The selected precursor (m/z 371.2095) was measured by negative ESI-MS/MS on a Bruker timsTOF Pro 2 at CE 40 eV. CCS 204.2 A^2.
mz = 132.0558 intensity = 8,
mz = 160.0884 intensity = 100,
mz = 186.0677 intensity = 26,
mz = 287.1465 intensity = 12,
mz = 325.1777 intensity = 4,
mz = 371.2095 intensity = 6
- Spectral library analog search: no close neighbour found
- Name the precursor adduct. [M-H]-
- Formula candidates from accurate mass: C14H34Cl2N6O (-0.9 ppm), C20H28N4O3 (+1.7 ppm), C17H34F2O4S (+5.9 ppm); 49 CHNOPSFCl formulas within 10 ppm
- Top-ranked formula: C20H28N4O3
- SMILES: N#Cc1c2c(n(CC3CCCO3)c1NC(=O)CN1CCOCC1)CCCC2
